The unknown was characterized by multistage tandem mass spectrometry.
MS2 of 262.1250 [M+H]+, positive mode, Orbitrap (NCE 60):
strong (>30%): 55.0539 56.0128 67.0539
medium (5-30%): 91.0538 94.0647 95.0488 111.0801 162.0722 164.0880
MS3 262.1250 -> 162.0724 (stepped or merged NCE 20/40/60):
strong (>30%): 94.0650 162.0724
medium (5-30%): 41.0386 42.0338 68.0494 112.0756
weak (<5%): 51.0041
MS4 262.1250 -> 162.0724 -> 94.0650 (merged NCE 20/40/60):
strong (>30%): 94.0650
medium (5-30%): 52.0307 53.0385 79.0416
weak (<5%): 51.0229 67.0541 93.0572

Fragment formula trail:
C12H18F2NO3+ -(C5H8O2)-> C7H10F2NO+ -(CH2F2O)-> C6H8N+
FORMULA: C12H17F2NO3
SMILES: CC1(C)OCC2CC21C(=O)N1CC(OC(F)F)C1
